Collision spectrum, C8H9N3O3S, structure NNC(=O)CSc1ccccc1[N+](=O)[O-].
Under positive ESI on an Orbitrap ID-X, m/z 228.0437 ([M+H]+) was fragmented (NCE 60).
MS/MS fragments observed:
#peak_mz;I
43.0178;667
44.9793;57
51.0228;83
55.0289;999
65.0384;63
73.0394;536
78.0336;152
80.0492;66
90.0337;23
96.0442;29
98.0058;23
106.0285;23
110.0058;22
138.0007;291
